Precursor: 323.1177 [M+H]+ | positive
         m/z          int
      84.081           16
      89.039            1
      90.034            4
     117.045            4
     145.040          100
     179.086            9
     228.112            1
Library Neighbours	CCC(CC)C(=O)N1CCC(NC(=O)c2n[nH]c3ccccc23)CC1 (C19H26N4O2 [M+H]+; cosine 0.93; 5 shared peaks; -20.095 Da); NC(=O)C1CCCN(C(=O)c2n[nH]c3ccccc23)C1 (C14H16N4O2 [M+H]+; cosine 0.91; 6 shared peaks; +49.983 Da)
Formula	C14H18N4O3S
Fragments	145.040 C8H5N2O+; 117.045 C7H5N2+; 90.034 C6H4N+; 84.081 C5H10N+
Smiles	CS(=O)(=O)NC1CCCN(C(=O)c2n[nH]c3ccccc23)C1
Instrument	Bruker timsTOF Pro 2
Collision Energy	40 eV
Ccs	171.0
